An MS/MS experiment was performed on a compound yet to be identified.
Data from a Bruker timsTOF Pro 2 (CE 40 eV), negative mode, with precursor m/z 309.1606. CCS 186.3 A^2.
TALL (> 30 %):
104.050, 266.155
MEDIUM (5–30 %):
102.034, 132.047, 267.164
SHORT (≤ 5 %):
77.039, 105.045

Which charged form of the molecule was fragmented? [M-H]-
State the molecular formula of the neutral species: C19H22N2O2
Structure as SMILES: N(C(=O)c1ccc(CC(C)C)cc1)C(C(N)=O)c1ccccc1
